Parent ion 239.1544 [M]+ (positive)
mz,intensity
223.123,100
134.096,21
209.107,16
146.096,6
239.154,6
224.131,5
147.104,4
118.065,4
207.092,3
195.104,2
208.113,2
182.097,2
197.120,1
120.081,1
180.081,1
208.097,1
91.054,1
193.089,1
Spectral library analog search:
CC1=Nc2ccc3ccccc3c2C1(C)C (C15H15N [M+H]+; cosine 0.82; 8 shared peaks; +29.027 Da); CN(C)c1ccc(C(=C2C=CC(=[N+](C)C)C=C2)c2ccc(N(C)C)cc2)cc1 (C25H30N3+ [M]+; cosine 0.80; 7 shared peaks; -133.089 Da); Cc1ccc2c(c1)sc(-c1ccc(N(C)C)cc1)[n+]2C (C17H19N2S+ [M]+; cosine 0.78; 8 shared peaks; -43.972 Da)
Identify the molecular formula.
C16H19N2+
Which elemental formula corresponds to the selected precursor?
C16H19N2+
What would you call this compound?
N,N-dimethyl-4-[2-(1-methylpyridin-1-ium-2-yl)ethenyl]aniline
Putative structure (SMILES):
CN(C)c1ccc(C=Cc2cccc[n+]2C)cc1
Instrument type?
Orbitrap ID-X
CE:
NCE 60%
